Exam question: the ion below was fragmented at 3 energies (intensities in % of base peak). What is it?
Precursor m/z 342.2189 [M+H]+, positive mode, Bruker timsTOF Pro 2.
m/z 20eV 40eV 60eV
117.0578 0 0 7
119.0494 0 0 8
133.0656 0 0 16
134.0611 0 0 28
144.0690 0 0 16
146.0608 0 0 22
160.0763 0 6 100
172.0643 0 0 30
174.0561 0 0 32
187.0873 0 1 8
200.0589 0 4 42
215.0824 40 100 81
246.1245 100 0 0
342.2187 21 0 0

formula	C20H27N3O2
smiles	COc1cccc(-c2nc(C(=O)N(C)C3CCCCCC3)c(C)[nH]2)c1
